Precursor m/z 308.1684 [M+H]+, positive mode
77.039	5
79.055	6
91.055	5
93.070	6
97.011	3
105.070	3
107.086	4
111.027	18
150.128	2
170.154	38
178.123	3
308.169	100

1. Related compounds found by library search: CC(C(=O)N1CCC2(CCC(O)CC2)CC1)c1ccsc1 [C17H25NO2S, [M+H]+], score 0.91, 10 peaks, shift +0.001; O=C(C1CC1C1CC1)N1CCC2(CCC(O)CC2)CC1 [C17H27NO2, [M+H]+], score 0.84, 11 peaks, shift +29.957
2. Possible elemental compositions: C17H25NO2S (+1.7 ppm), C17H22FNO3 (+9.0 ppm), C14H29NO2S2 (-9.3 ppm); 17 CHNOPSFCl formulas within 10 ppm
3. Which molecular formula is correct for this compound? C17H25NO2S
4. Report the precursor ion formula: C17H26NO2S+
5. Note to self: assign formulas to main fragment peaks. 170.154 C10H20NO+, 111.027 C6H7S+, 93.070 C7H9+, 79.055 C6H7+, 77.039 C6H5+
6. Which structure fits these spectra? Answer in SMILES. Cc1sccc1CC(=O)N1CCC2(CCC(O)CC2)CC1
7. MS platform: Bruker timsTOF Pro 2
8. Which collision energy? stepped 20/40/60 eV
9. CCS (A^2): 177.7
